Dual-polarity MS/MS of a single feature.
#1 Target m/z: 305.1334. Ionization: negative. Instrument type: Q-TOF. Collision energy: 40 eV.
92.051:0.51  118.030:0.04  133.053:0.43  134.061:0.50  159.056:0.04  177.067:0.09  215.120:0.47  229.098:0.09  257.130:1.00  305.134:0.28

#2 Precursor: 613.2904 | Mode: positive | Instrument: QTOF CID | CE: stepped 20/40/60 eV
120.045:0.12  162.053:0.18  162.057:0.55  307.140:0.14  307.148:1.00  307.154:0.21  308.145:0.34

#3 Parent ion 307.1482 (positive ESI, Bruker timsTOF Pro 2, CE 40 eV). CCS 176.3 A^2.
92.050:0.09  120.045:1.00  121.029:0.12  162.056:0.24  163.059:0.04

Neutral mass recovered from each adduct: 306.1407 from 305.1334 as [M-H]-; 306.1416 from 613.2904 as [2M+H]+; 306.1409 from 307.1482 as [M+H]+.
Formula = C16H22N2O2S
Fragments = from the [M-H]- precursor, 257.130 C15H17N2O2-, 215.120 C13H15N2O-, 134.061 C8H8NO-, 133.053 C8H7NO-, 92.051 C6H6N-
Smiles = CSC1CCCCC1NC(=O)c1ccc(NC(C)=O)cc1
